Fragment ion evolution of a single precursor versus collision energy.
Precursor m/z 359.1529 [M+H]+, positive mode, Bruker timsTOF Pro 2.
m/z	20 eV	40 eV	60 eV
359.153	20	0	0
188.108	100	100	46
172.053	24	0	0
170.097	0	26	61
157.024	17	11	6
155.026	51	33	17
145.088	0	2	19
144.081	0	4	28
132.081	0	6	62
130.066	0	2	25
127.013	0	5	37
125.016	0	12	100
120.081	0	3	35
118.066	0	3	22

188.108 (C12H14NO+) dominates at low energy and 125.016 (C7H6Cl+) at high energy.
MS2 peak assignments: 188.108 C12H14NO+; 172.053 C8H11ClNO+; 170.097 C12H12N+; 155.026 C8H8ClO+; 145.088 C10H11N+; 144.081 C10H10N+; 132.081 C9H10N+; 130.066 C9H8N+. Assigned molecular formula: C20H23ClN2O2. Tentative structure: COc1cccc(Cl)c1CNC(C)c1cccc(N2CCCC2=O)c1.
